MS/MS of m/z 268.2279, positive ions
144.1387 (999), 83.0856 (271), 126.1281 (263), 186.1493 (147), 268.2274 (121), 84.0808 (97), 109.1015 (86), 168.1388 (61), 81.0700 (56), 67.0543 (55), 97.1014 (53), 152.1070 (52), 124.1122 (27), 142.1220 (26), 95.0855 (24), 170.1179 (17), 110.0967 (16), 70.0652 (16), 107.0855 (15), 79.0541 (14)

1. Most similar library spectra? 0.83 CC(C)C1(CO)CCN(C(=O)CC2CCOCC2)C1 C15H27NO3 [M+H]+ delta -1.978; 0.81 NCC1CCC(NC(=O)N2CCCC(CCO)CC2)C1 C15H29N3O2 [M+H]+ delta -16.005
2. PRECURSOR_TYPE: [M+H]+
3. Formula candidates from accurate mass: C16H29NO2 (+3.0 ppm), C9H26FN7O (+8.7 ppm)
4. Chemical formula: C16H29NO2
5. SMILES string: CC1(CC(=O)N2CCC(CCCO)CC2)CCCC1
6. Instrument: Bruker timsTOF Pro 2
7. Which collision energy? 40 eV
8. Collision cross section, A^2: 169.7
